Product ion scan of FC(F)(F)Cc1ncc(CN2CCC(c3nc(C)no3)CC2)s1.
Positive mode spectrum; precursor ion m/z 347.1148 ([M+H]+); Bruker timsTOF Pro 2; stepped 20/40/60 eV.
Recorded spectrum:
dominant, >30%: [180.0095 [C6H5F3NS+],347.1152 [C14H18F3N4OS+]]
intermediate, 5-30%: [115.9965,168.1136 [C8H14N3O+]]
minor, <5%: [160.0030 [C6H4F2NS+],70.9955,180.1136 [C9H14N3O+],136.0370,82.0656 [C5H8N+],166.0979 [C8H12N3O+]]
Collision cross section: 173.2
